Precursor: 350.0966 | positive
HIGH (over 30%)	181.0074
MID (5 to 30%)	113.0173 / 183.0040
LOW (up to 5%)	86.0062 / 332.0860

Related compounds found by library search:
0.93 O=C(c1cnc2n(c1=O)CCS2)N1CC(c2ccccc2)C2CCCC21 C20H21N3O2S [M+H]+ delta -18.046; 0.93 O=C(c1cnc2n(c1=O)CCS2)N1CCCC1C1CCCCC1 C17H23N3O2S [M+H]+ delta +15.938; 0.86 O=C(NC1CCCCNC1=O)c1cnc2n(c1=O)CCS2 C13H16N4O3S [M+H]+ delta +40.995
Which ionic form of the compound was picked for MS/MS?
[M+H]+
So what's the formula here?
C19H15N3O2S
SMILES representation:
O=C(Nc1ccccc1-c1ccccc1)c1cnc2n(c1=O)CCS2
Which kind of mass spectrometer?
Bruker timsTOF Pro 2
Energy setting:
40 eV
CCS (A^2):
179.0
